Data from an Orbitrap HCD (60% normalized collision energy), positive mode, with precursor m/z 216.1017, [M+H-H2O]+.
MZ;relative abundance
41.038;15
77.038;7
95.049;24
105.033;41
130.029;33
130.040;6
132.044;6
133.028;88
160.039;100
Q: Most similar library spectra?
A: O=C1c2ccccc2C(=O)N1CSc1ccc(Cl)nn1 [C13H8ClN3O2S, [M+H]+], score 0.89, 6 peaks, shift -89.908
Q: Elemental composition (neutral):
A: C13H15NO3
Q: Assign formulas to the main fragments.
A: 160.039 C9H6NO2+; 133.028 C8H5O2+; 105.033 C7H5O+
Q: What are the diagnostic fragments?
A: 105.033 = benzoyl; 77.038 = phenyl
Q: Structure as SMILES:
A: O=C(O)c1ccccc1C(=O)N1CCCCC1
